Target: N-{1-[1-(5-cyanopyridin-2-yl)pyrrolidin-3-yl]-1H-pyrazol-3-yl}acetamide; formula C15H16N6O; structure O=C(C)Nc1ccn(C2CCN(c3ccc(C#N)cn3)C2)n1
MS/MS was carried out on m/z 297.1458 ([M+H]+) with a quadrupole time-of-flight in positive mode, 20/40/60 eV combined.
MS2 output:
strong (>30%): 103.0297 [C6H3N2+] 172.0876 [C10H10N3+] 297.1462 [C15H17N6O+]
medium (5-30%): 156.0567 [C9H6N3+] 157.0641 279.1350 [C15H15N6+]
